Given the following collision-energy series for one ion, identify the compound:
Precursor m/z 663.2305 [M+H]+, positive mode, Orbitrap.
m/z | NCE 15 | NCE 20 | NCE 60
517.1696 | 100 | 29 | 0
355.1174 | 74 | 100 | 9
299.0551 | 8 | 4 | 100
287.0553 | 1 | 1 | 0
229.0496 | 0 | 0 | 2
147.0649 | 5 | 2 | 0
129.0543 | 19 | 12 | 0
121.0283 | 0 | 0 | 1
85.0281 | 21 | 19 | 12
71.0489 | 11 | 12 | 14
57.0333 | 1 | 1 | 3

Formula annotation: C32H38O15. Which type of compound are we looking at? Flavonoids. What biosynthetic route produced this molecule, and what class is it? Shikimates and Phenylpropanoids / Flavonoids. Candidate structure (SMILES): C(O)C1OC(Oc2cc(O)c3c(=O)c(OC4OC(C)C(O)C(O)C4O)c(-c4ccc(O)cc4)oc3c2CC=C(C)C)C(O)C(O)C1O. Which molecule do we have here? Epimedoside A.
